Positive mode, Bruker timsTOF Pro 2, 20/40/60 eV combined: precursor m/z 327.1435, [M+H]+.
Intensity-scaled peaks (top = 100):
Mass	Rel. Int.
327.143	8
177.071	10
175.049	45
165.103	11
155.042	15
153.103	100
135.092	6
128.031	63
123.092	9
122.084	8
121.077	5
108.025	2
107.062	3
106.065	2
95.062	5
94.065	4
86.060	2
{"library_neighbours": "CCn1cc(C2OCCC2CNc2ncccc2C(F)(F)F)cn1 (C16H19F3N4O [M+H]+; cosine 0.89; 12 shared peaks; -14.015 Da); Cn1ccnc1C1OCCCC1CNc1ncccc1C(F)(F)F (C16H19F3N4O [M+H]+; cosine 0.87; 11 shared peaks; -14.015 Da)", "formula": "C15H17F3N4O", "precursor_ion": "C15H18F3N4O+", "fragments": "175.049 C7H6F3N2+, 165.103 C9H13N2O+, 153.103 C8H13N2O+, 123.092 C7H11N2+, 122.084 C7H10N2+", "name": "N-{[(2R,3S)-2-(1-methyl-1H-pyrazol-5-yl)oxolan-3-yl]methyl}-3-(trifluoromethyl)pyridin-2-amine", "smiles": "Cn1nccc1C1OCCC1CNc1ncccc1C(F)(F)F"}
